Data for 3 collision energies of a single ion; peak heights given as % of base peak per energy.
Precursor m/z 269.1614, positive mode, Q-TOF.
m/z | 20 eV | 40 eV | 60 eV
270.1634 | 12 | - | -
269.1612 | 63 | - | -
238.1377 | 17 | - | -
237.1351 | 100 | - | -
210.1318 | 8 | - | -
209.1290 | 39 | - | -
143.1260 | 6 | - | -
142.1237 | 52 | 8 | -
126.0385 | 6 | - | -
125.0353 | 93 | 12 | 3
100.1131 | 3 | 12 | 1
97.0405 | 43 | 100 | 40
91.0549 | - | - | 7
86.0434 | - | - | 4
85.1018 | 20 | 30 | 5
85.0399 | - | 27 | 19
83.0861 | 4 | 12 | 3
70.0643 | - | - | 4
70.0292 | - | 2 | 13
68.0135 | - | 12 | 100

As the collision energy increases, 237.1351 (C11H17N4O2+) gives way to 68.0135 (C3H2NO+) as the dominant ion.
In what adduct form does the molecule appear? [M+H]+. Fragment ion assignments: 237.1351 C11H17N4O2+, 142.1237 C8H16NO+, 125.0353 C5H5N2O2+, 100.1131 C6H14N+, 85.1018 C6H13+, 83.0861 C6H11+, 70.0292 C3H4NO+, 68.0135 C3H2NO+. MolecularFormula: C12H20N4O3. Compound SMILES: n1nn(CC(=O)NC(C)C(C)(C)C)cc1C(=O)OC.
